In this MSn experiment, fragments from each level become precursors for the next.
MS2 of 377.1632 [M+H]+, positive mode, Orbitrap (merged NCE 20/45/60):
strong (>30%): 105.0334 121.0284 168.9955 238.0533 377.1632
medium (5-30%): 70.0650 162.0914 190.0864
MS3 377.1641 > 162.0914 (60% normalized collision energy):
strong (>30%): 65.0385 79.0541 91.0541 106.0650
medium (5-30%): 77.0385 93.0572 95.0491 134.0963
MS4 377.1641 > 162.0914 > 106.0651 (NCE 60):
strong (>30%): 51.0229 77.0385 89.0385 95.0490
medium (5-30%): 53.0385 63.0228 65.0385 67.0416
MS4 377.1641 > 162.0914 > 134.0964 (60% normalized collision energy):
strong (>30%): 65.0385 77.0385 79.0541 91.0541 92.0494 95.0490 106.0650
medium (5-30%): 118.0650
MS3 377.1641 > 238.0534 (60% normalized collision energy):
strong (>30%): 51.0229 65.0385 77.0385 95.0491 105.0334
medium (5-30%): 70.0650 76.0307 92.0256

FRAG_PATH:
C18H25N4O3S+ -(C8H13N3O2S)-> C10H12NO+ -(C3H4O)-> C7H8N+
C18H25N4O3S+ -(C8H13N3O2S)-> C10H12NO+ -(CO)-> C9H12N+
C18H25N4O3S+ -(C7H13N3)-> C11H12NO3S+
{"formula": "C18H24N4O3S", "smiles": "Cn1cc(CCCNC(=O)c2cccc(S(=O)(=O)N3CCCC3)c2)cn1"}
